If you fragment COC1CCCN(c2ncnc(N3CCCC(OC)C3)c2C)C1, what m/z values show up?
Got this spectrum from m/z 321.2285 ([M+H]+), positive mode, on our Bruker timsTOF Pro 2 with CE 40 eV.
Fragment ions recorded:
147.0922 3 C9H11N2+
149.1081 2
177.1145 5 C9H13N4+
179.1189 5
201.1141 3 C11H13N4+
203.1301 6 C11H15N4+
205.1455 4 C11H17N4+
229.1456 20 C13H17N4+
235.1562 13 C12H19N4O+
257.1767 15 C15H21N4+
261.1717 92 C14H21N4O+
289.2031 100 C16H25N4O+
321.2289 33 C17H29N4O2+
CCS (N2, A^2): 176.8
